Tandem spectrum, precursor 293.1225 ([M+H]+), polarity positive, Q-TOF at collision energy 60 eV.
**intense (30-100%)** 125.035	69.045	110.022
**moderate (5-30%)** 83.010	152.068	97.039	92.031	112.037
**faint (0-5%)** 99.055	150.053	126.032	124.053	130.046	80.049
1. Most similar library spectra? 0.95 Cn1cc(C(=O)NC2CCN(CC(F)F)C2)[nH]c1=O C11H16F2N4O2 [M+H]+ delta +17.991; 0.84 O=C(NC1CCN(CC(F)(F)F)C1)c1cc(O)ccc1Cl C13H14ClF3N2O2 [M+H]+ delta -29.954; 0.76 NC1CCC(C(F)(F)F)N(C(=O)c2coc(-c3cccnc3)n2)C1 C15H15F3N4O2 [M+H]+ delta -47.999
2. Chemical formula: C11H15F3N4O2
3. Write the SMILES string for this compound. n1(C)cc(C(=O)NC2CCN(CC(F)(F)F)C2)[nH]c1=O
